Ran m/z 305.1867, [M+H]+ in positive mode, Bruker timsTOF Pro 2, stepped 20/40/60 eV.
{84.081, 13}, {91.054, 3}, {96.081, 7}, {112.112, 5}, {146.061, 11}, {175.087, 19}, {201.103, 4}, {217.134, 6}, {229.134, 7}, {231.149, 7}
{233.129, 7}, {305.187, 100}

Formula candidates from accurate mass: C17H24N2O3 (+2.4 ppm), C16H29ClO3 (-3.6 ppm), C11H25N6O2P (+5.8 ppm); 15 CHNOPSFCl formulas within 10 ppm
Best-fit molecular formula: C17H24N2O3
Which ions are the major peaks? 175.087 C10H11N2O+; 146.061 C9H8NO+; 84.081 C5H10N+
Inferred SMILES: c1ccc(C#N)c(OCCN2CC(COC)OC(C)(C)C2)c1
Q: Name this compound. 2-{2-[6-(methoxymethyl)-2,2-dimethylmorpholin-4-yl]ethoxy}benzonitrile
